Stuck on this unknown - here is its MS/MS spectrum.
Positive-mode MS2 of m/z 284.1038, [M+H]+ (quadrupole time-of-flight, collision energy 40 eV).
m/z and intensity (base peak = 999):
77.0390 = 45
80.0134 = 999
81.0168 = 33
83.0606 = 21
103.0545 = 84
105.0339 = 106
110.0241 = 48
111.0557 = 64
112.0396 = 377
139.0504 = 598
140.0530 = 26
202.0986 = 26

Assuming [M+H]+, subtracting the adduct gives 284.1038 - 1.0073 = 283.0965 Da for the neutral.
10 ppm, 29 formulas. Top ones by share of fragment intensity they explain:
C12H14FN3O4 -1.1 ppm, 98%
C15H13N3O3 +2.9 ppm, 98%
C9H14N7O2P +6.6 ppm, 98%
C12H17N3O3S -9.0 ppm, 99%
Coverage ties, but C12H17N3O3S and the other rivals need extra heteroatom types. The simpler C15H13N3O3 is right (+2.9 ppm; RDBE 11).
Which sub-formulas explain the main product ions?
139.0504 C6H7N2O2+, loss of C9H7NO
111.0557 C5H7N2O+, loss of C10H7NO2
110.0241 C5H4NO2+, loss of C10H10N2O
80.0134 C4H2NO+, loss of C11H12N2O2
77.0390 C6H5+, loss of C9H9N3O3; phenyl
Match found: C15H13N3O3 / COc1ccc(=O)n(Cc2cc(-c3ccccc3)on2)n1
